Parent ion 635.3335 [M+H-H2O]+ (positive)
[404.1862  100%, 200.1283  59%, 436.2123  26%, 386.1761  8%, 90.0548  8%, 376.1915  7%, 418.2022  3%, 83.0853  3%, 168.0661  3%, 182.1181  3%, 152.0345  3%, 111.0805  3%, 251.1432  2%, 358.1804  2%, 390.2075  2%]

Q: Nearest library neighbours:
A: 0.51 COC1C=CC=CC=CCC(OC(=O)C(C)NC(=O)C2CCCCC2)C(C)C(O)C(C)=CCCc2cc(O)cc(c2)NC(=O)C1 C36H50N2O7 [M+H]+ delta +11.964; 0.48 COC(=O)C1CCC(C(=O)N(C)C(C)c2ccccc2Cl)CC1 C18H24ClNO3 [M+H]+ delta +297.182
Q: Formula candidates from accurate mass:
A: C25H53FN4O12S (+0.5 ppm), C36H48N2O9 (+1.2 ppm), C28H55F2O12P (-4.8 ppm), C37H44F4N4O2 (-5.0 ppm); 290 CHNOPSFCl formulas within 5 ppm
Q: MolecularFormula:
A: C36H48N2O9
Q: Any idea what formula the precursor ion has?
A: C36H47N2O8+
Q: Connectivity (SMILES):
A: COC1C=CC=CC=CCC(OC(=O)C(C)NC(=O)C2CCCCC2)C(C)C(O)C(C)=CCCC2=C(O)C(=O)C=C(NC(=O)C1)C2=O
Q: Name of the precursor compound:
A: Hydroxymycotrienin A
Q: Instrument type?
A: Orbitrap ID-X
Q: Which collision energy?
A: 20% (normalized)
